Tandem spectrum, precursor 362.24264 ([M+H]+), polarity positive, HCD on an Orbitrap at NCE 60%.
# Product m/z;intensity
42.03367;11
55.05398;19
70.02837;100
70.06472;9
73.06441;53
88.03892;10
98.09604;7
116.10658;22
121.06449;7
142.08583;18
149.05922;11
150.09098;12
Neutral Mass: 361.2365
Formula: C20H31N3O3
Rdbe: 7
Groups: methoxy; tertiary amine; urea; benzene ring; morpholine; pyrrolidine
Smiles: COc1ccc(C(CNC(=O)N2CCOC(C)(C)C2)N2CCCC2)cc1
